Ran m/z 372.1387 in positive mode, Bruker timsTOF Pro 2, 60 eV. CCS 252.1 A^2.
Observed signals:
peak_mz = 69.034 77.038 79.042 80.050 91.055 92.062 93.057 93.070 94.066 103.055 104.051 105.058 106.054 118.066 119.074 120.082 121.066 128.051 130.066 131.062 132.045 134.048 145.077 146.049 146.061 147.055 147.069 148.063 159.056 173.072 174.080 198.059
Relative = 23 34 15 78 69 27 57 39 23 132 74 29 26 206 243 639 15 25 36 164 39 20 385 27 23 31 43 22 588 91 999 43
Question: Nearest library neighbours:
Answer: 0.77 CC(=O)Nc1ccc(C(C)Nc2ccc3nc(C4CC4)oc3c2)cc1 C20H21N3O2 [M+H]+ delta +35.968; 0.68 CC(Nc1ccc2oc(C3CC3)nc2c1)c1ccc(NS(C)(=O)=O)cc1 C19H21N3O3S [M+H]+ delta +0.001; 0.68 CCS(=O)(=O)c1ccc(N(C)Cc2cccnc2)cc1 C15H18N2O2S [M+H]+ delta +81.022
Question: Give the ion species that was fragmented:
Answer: [M+H]+
Question: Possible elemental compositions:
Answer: C12H27ClN5O2PS (+0.7 ppm), C16H19F6NO2 (-1.5 ppm), C19H21N3O3S (+2.9 ppm), C16H25N3O3S2 (-6.2 ppm); 93 CHNOPSFCl formulas within 10 ppm
Question: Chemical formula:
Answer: C19H21N3O3S
Question: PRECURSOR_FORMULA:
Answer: C19H22N3O3S+
Question: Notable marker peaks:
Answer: 91.055 = benzyl/tropylium
Question: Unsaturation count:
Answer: 11
Question: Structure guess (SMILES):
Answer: CC(Nc1ccc2nc(C3CC3)oc2c1)c1ccc(NS(C)(=O)=O)cc1
Question: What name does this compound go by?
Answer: N-(4-{1-[(2-cyclopropyl-1,3-benzoxazol-6-yl)amino]ethyl}phenyl)methanesulfonamide
